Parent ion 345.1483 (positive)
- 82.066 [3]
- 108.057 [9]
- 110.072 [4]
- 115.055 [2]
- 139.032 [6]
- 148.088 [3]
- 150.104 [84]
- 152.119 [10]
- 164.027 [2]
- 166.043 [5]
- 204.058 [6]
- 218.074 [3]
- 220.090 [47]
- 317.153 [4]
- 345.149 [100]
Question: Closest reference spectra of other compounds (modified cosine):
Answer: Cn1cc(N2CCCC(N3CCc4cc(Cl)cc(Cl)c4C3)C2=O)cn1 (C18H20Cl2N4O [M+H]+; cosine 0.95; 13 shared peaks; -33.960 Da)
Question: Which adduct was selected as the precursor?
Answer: [M+H]+
Question: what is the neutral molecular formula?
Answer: C18H21ClN4O
Question: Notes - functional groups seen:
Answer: lactam, tertiary amine, benzene ring, pyrazole, aryl chloride
Question: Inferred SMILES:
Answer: Cn1cc(N2CCCC(N3CCc4ccc(Cl)cc4C3)C2=O)cn1
Question: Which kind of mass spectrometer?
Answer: Bruker timsTOF Pro 2
Question: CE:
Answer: 20/40/60 eV combined
Question: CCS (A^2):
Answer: 185.7
